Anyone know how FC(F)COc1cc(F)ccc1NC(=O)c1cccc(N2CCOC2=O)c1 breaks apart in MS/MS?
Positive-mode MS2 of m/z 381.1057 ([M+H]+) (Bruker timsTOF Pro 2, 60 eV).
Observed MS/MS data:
DOMINANT [above 30% of base peak]:
91.055; 106.066; 117.058; 134.060; 162.056
INTERMEDIATE [5-30%]:
77.039; 79.054; 90.034; 105.034; 107.013; 116.050; 190.050; 212.051
MINOR [below 5%]:
65.039; 78.034; 78.047
